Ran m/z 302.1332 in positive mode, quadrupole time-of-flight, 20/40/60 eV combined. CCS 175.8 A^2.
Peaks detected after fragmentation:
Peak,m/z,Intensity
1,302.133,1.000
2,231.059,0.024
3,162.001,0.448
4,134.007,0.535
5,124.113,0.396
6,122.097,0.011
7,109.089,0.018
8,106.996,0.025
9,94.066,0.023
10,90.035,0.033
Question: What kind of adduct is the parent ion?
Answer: [M+H]+
Question: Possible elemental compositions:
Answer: C14H24NO2PS (-2.0 ppm), C21H16FN (-2.5 ppm), C16H19N3OS (+3.5 ppm), C9H16FN9S (+8.6 ppm); 31 CHNOPSFCl formulas within 10 ppm
Question: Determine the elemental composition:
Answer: C16H19N3OS
Question: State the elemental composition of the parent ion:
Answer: C16H20N3OS+
Question: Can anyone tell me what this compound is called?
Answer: N-(1-cyclopropyl-4-methylpyrrolidin-3-yl)thieno[3,2-b]pyridine-6-carboxamide
Question: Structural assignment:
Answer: CC1CN(C2CC2)CC1NC(=O)c1cnc2ccsc2c1
